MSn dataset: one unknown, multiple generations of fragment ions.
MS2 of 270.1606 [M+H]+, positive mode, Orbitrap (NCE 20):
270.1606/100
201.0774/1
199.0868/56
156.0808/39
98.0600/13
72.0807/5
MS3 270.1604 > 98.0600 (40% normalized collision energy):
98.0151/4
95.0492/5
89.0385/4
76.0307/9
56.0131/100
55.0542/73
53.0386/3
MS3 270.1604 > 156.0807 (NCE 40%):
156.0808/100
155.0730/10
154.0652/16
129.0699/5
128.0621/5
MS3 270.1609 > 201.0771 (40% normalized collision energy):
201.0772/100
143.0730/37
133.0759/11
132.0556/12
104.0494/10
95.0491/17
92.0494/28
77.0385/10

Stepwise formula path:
C16H20N3O+ -(C11H12N2)-> C5H8NO+
C16H20N3O+ -(C5H10N2O)-> C11H10N+
Q: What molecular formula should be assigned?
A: C16H19N3O
Q: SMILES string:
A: O=C(NCCc1ccc2ncccc2c1)N1CCCC1
